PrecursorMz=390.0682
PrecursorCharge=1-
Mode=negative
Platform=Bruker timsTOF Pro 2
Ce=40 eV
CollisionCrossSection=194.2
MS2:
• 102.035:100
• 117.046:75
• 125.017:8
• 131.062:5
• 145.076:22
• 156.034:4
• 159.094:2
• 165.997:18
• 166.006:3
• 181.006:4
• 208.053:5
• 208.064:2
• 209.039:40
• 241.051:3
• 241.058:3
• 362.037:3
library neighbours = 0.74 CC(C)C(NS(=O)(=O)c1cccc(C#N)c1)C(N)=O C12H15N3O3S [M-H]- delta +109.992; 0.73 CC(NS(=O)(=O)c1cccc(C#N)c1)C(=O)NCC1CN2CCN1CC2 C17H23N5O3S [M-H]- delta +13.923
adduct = [M-H]-
formula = C18H18ClN3O3S
precursor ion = C18H17ClN3O3S-
smiles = CCN(CC(=O)NCc1ccc(Cl)cc1)S(=O)(=O)c1cccc(C#N)c1
